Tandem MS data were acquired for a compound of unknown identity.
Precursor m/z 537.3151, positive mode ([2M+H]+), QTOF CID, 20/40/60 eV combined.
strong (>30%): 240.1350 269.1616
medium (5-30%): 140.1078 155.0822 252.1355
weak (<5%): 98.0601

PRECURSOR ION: C24H41N8O6+
FORMULA: C12H20N4O3
RDBE: 5
GROUPS: amide, lactam, urea
SMILES: CC(CNC(=O)C1CNC(=O)N1)CN1CCCC1=O
